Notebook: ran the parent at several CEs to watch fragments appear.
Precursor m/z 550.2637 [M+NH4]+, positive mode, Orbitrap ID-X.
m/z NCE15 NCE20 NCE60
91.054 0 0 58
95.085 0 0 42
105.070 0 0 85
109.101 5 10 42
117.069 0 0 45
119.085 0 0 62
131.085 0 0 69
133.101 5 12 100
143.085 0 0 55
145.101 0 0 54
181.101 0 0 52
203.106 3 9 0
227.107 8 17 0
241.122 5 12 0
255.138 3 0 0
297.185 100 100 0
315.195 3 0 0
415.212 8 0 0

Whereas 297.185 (C20H25O2+) is the most intense fragment under gentle conditions, 133.101 (C10H13+) prevails under harsh ones.
Fragments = 297.185 C20H25O2+; 241.122 C16H17O2+; 227.107 C15H15O2+; 181.101 C14H13+; 145.101 C11H13+; 143.085 C11H11+; 133.101 C10H13+; 131.085 C10H11+
Formula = C28H36O10
Smiles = C=C1CCC2C(C)(COC(=O)CCC(=O)O)C(OC(=O)CCC(=O)O)CCC2(C)C1C=CC1=CCOC1=O
Name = Dehydroandrographolide succinate
